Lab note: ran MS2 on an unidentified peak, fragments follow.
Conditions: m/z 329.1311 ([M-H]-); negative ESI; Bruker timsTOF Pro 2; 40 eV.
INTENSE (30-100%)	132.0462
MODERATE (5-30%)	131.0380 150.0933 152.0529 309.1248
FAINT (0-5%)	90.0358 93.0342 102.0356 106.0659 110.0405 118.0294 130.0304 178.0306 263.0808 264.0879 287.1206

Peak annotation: 309.1248 C18H17N2O3-, 152.0529 C8H7FNO-, 131.0380 C8H5NO-. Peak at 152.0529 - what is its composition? C8H7FNO-. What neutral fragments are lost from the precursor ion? FH (hydrogen fluoride) to 309.1248. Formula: C18H19FN2O3. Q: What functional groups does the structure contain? amide; benzene ring; aryl fluoride. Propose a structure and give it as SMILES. CCOCc1cccc(NC(=O)c2ccc(F)c(NC(C)=O)c2)c1.
